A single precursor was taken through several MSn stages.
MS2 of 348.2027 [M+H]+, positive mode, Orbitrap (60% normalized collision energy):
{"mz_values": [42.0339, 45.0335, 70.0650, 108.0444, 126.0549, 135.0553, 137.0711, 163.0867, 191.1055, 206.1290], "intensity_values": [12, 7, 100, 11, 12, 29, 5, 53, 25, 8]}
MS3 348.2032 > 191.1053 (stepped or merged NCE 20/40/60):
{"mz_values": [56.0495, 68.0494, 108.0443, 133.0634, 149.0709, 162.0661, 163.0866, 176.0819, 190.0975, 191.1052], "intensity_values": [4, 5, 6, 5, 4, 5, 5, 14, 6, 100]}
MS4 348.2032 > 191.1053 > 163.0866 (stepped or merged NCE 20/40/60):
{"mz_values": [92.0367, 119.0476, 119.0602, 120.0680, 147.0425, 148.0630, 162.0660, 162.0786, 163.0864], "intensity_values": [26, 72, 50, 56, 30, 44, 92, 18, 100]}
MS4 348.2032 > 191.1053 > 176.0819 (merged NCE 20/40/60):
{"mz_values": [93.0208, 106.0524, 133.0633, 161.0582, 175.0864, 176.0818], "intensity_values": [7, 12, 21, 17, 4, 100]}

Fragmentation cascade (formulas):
C17H26N5O3+ -(C7H13N2O2)-> C10H13N3O+ -(CH2N)-> C9H11N2O+
C17H26N5O3+ -(C7H13N2O2)-> C10H13N3O+ -(CH3)-> C9H10N3O+
1. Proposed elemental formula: C17H25N5O3
2. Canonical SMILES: CCOC(C)c1noc(CN2CCN(c3cncc(OC)c3)CC2)n1
